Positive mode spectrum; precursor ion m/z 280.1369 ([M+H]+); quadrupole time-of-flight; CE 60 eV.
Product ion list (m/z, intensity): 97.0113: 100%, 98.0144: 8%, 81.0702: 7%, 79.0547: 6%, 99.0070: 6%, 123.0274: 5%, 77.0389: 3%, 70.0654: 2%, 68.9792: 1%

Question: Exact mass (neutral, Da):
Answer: 279.1293
Question: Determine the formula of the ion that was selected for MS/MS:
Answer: C15H22NO2S+
Question: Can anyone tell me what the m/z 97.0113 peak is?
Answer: C5H5S+
Question: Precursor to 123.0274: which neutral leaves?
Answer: C8H15NO2
Question: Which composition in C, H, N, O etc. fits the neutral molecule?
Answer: C15H21NO2S
Question: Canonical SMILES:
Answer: O=C(N1CCC(O)C1)C1(c2cccs2)CCCCC1
